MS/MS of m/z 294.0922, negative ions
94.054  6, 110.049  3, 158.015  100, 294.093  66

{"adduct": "[M-H]-", "formula": "C13H17N3O3S", "precursor_ion": "C13H16N3O3S-", "smiles": "COc1ccc(N(C)S(=O)(=O)c2c(C)n[nH]c2C)cc1", "instrument": "Bruker timsTOF Pro 2", "collision_energy": "20 eV", "ccs": "164.6"}
